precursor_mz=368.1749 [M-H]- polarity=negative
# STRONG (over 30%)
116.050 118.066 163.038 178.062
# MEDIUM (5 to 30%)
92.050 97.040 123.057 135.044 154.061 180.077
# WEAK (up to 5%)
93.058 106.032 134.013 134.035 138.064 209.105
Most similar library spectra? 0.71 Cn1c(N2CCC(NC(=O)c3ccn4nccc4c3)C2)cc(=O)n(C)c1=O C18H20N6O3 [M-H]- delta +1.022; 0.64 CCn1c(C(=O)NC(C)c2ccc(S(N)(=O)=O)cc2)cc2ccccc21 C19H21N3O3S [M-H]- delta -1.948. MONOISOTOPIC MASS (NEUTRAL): 369.1801. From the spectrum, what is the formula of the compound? C19H23N5O3. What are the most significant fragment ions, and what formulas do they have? 123.057 C6H7N2O-, 106.032 C6H4NO-, 92.050 C6H6N-. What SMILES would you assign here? n1(C)c(N2CCC(NC(=O)c3cccnc3C3CC3)C2)cc(=O)n(C)c1=O. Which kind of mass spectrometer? Bruker timsTOF Pro 2. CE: 60 eV. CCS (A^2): 205.2.
